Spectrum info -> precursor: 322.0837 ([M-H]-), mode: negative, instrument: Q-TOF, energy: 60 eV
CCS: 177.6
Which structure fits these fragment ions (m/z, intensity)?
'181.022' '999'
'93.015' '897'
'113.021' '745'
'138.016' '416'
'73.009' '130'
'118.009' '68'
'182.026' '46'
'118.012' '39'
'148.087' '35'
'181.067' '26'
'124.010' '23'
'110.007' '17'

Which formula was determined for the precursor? C15H14F2N3OS-. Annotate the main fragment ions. 138.016 C7H2F2N-; 113.021 C6H3F2-; 73.009 C6H-. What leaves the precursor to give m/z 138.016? C8H12N2OS. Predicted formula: C15H15F2N3OS. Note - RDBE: 9. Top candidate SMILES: O=C(Nc1ncc(C2CCNCC2)s1)c1cc(F)cc(F)c1.
